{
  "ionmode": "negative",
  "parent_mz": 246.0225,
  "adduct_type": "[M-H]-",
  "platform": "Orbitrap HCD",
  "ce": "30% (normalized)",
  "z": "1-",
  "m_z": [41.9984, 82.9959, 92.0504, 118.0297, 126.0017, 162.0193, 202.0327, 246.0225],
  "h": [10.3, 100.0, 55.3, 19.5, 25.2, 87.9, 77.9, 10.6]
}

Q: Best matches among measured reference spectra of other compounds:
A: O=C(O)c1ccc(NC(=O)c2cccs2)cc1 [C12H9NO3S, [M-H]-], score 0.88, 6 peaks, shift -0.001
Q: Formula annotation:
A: C12H9NO3S
Q: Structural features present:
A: carboxylic acid, amide, benzene ring, thiophene
Q: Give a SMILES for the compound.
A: O=C(O)c1cccc(NC(=O)c2cccs2)c1
